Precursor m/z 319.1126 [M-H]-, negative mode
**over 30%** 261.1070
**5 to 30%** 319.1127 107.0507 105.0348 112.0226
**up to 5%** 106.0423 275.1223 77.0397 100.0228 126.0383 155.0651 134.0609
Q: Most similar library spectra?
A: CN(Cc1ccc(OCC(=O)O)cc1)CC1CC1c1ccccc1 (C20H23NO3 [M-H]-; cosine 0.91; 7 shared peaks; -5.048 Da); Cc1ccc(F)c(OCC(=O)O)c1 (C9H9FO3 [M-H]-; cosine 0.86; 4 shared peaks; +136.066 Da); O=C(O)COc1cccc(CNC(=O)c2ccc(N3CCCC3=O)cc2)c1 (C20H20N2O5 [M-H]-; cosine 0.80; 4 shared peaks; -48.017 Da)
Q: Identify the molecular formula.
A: C16H20N2O3S
Q: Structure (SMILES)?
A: CCc1nc(CN(C)Cc2ccc(OCC(=O)O)cc2)cs1
Q: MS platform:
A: Bruker timsTOF Pro 2
Q: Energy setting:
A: 20/40/60 eV combined
Q: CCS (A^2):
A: 177.4
